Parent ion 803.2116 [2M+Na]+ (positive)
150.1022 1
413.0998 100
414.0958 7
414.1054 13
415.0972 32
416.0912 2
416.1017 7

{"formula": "C18H19ClN4O4", "smiles": "Cn1cccc1C(=O)NCCNC(=O)CN1C(=O)COc2ccc(Cl)cc21", "name": "2-(6-chloro-3-oxo-3,4-dihydro-2H-1,4-benzoxazin-4-yl)-N-{2-[(1-methyl-1H-pyrrol-2-yl)formamido]ethyl}acetamide", "instrument": "Bruker timsTOF Pro 2", "collision_energy": "60 eV", "ccs": "266.0"}
